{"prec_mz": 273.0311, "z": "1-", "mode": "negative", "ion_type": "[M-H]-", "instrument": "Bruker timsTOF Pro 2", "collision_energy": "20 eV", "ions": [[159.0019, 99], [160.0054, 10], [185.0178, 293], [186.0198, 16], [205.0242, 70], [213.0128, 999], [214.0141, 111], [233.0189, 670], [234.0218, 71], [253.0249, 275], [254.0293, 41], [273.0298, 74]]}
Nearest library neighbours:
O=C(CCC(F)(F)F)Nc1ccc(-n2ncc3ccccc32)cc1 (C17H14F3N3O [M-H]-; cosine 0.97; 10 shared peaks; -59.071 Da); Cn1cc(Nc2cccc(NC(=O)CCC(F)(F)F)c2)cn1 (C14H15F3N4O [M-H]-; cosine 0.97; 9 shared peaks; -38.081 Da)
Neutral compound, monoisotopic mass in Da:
274.0388
Write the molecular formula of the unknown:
C11H9F3N2OS
What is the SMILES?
O=C(CCC(F)(F)F)Nc1ccc2sncc2c1
